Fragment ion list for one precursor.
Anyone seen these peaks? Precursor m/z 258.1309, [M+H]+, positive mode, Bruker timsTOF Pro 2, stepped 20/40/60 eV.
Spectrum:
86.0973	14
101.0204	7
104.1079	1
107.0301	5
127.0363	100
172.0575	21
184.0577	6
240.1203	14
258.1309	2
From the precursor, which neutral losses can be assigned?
H2O (water) to 240.1203
Elemental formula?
C13H17F2NO2
Contained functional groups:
amide; alcohol; benzene ring; aryl fluoride
What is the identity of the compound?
2-(2,4-difluorophenyl)-N-(2-hydroxy-3-methylbutyl)acetamide
Proposed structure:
CC(C)C(O)CNC(=O)Cc1ccc(F)cc1F
